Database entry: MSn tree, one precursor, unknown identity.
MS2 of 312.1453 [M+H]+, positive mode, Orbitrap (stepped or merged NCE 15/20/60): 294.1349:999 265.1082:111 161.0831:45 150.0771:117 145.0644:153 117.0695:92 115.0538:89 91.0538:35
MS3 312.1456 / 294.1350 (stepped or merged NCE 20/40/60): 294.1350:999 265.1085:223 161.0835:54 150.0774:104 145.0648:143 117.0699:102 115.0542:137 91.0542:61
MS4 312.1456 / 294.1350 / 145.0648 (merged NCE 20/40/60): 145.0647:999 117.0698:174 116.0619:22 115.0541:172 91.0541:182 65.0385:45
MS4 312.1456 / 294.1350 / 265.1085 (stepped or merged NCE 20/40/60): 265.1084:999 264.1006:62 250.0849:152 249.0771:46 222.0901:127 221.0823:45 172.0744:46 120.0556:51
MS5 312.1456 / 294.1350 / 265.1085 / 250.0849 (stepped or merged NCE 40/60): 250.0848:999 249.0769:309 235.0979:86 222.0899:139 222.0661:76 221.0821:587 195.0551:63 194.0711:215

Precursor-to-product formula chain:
C16H18N5O2+, minus H2O gives C16H16N5O+, minus C6H7N5 gives C10H9O+
C16H18N5O2+, minus H2O gives C16H16N5O+, minus CH3N gives C15H13N4O+, minus CH3 gives C14H10N4O+
Composition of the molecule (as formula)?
C16H17N5O2
Suggested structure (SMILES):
Cn1cnc2c(NCC(O)c3ccc4c(c3)CCO4)ncnc21
